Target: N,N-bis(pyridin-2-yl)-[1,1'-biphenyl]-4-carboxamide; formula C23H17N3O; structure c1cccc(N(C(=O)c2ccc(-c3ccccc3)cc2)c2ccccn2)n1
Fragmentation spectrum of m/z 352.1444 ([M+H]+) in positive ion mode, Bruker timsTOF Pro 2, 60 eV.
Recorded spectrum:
strong (>30%): 152.063 [C12H8+] 153.070 [C12H9+]
medium (5-30%): 151.055 [C12H7+] 181.066 [C13H9O+]
weak (<5%): 127.055
